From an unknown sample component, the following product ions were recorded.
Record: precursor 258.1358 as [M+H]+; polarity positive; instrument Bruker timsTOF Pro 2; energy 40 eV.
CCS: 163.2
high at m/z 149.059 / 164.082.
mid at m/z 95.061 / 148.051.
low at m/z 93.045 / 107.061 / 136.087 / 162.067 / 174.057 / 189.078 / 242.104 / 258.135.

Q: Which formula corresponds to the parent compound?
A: C13H15N5O
Q: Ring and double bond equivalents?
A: 9
Q: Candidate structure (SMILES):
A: Cc1cnc(C(=O)Nc2cnc(C(C)C)nc2)cn1
Q: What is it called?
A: 5-methyl-N-[2-(propan-2-yl)pyrimidin-5-yl]pyrazine-2-carboxamide
